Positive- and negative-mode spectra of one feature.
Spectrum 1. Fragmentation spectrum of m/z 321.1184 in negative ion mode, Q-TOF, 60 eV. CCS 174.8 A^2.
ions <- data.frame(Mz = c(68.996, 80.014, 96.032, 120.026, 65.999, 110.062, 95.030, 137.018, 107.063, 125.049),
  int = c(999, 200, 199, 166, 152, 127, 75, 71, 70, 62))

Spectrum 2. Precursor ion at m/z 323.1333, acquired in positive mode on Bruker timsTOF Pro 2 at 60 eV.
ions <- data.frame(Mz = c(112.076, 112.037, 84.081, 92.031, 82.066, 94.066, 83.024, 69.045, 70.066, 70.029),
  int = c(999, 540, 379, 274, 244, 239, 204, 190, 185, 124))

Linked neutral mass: 322.1257 from 321.1184 as [M-H]-; 322.1260 from 323.1333 as [M+H]+
Best-fit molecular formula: C12H17F3N4O3
What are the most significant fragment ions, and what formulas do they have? from the [M-H]- precursor, 96.032 C4H4N2O-; 80.014 C4H2NO-; 68.996 CF3-; 65.999 C3NO-
SMILES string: Cc1noc(C2CN(CC(=O)NCC(F)(F)F)CC(C)O2)n1
